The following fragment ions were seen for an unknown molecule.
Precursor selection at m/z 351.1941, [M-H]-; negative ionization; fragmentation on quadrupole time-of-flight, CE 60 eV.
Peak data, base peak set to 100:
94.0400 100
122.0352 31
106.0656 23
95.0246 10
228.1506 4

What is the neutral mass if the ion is [M-H]-? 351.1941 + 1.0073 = 352.2014 Da.
Formula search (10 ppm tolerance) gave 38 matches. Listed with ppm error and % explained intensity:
C19H24N6O +0.6 ppm, 100%
C16H25FN6O2 -2.6 ppm, 100%
C17H29N4O2P -4.1 ppm, 100%
C18H28N2O5 +4.4 ppm, 100%
C18H29ClN4O -4.6 ppm, 100%
C19H24N6O and C18H28N2O5 explain the fragments about equally well. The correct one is C19H24N6O (+0.6 ppm, RDBE 11).
Main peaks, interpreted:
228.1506 C14H18N3-, loss of C5H5N3O
122.0352 C5H4N3O-, loss of C14H19N3
106.0656 C7H8N-, loss of C12H15N5O
94.0400 C4H4N3-, loss of C15H19N3O
Product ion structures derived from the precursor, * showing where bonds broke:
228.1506 *Nc1cc(C(C)(C)C)nn1-c1cccc(C)c1
122.0352 *C(=O)CCc1nnc[nH]1
94.0400 *CCc1nnc[nH]1
Which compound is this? N-[3-tert-butyl-1-(3-methylphenyl)-1H-pyrazol-5-yl]-3-(4H-1,2,4-triazol-3-yl)propanamide, C19H24N6O, SMILES Cc1cccc(-n2nc(C(C)(C)C)cc2NC(=O)CCc2nnc[nH]2)c1.
